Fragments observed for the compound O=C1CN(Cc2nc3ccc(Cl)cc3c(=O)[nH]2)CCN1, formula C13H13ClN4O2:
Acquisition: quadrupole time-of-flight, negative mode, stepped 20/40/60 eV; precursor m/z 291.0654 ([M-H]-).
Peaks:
157.041[3%] C9H5N2O-
192.011[21%]
193.018[100%] C9H6ClN2O-
234.044[7%] C11H9ClN3O-
291.066[84%] C13H12ClN4O2-
CCS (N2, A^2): 166.8
